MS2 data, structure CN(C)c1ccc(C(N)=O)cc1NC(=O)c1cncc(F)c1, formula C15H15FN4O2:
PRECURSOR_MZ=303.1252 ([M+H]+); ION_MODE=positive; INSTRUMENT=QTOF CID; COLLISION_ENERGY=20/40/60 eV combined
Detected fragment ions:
286.0996 100 <C15H13FN3O2+>
96.0254 47 <C5H3FN+>
303.1266 46 <C15H16FN4O2+>
124.0202 24 <C6H3FNO+>
285.1150 23 <C15H14FN4O+>
163.0873 11
76.0195 7
243.0814 6
164.0838 5
242.1092 4 <C14H13FN3+>
269.0845 4 <C14H10FN4O+>
162.1042 3
CCS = 174.4
